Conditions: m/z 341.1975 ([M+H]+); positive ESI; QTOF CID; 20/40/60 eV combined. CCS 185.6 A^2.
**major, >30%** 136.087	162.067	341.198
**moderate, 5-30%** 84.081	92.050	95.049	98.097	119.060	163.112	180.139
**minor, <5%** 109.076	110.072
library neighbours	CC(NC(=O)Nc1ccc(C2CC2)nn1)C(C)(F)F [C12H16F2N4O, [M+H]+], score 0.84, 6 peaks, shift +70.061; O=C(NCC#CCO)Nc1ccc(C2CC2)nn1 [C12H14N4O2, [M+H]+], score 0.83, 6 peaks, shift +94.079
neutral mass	340.1899
candidate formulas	C19H24N4O2 (+0.9 ppm), C15H32O6S (-5.1 ppm), C15H20N10 (+8.8 ppm); 38 CHNOPSFCl formulas within 10 ppm
formula	C19H24N4O2
name	N-(6-cyclopropylpyridazin-3-yl)-2-(5-methylfuran-2-yl)azepane-1-carboxamide
smiles	Cc1ccc(C2CCCCCN2C(=O)Nc2ccc(C3CC3)nn2)o1
